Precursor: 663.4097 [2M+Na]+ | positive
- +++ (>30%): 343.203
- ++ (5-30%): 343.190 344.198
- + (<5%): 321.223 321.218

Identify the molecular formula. C18H28N2O3
Count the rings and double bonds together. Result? 6
Instrument: Bruker timsTOF Pro 2
Energy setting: 40 eV
Collision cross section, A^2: 271.6
